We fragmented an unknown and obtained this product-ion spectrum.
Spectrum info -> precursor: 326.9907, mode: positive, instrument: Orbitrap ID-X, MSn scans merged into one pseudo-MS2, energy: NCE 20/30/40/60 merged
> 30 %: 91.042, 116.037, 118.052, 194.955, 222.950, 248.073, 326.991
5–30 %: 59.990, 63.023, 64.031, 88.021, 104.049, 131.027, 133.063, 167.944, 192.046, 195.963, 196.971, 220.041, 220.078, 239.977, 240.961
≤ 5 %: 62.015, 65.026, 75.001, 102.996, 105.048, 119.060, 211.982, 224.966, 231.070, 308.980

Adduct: [M+H]+
Formula: C11H11BrN4OS
Smiles: CCSc1nc(=O)c(-c2cc(Br)ccc2N)n[nH]1
